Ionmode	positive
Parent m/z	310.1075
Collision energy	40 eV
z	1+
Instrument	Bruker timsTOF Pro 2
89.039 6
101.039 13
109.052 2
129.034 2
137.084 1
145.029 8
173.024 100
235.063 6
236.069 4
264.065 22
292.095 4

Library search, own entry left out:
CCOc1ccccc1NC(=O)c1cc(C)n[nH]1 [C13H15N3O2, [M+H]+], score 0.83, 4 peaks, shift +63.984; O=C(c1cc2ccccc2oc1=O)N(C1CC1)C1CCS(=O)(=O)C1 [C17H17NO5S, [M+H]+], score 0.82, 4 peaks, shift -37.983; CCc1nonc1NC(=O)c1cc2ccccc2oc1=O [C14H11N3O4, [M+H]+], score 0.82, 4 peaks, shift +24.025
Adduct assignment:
[M+H]+
Empirical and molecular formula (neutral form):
C18H15NO4
Which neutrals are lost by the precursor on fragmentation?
C2H6O (ethanol) to 264.065
Assigned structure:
CCOc1ccc(NC(=O)c2cc3ccccc3oc2=O)cc1
